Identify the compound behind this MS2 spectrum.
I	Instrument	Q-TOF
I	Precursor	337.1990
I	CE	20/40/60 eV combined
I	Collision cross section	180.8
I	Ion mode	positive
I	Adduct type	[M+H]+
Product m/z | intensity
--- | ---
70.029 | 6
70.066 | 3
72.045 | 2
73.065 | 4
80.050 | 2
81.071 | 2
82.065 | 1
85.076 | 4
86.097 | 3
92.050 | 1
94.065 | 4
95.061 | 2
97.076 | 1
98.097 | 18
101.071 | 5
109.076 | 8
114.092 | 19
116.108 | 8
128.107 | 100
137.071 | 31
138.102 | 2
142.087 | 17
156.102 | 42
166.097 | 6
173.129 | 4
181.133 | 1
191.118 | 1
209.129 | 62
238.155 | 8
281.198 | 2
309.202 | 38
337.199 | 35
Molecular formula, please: C15H24N6O3. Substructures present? amide; lactam; tertiary amine; piperazine; morpholine. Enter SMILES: CC1(C)CN(C(=O)Cn2cc(CN3CCNC(=O)C3)nn2)CCO1.
